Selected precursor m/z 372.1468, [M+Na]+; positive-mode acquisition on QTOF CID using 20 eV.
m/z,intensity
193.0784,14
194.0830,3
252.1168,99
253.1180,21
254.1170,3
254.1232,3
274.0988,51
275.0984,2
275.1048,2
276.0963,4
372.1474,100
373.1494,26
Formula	C16H23N5O2S
Smiles	C1CC(NC(C)=O)(c2nc(C)cs2)CN1C(C)c1nc(CC)no1
Name	N-{1-[1-(3-ethyl-1,2,4-oxadiazol-5-yl)ethyl]-3-(4-methyl-1,3-thiazol-2-yl)pyrrolidin-3-yl}acetamide
